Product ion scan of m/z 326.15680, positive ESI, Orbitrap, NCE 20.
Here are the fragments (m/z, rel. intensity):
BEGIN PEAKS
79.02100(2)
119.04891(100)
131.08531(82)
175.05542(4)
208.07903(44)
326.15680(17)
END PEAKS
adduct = [M+H]+
neutral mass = 325.1500
precursor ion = C20H24NOS+
fragments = 208.07903 C11H14NOS+; 131.08531 C10H11+; 119.04891 C8H7O+
formula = C20H23NOS
rdbe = 10
groups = amide; thioether; benzene ring
smiles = Cc1ccccc1C(=O)N1CCSC(c2ccccc2C)CC1
